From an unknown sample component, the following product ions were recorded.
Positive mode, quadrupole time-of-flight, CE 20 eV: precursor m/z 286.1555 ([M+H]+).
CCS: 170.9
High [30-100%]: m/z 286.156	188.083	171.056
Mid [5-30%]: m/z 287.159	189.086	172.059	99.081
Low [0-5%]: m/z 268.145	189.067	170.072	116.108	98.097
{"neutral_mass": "285.1477", "fragments": "188.083 C10H10N3O+, 171.056 C10H7N2O+, 99.081 C6H11O+", "formula": "C16H19N3O2", "smiles": "CC1(CNC(=O)c2c[nH]c(-c3ccccc3)n2)CCCO1"}
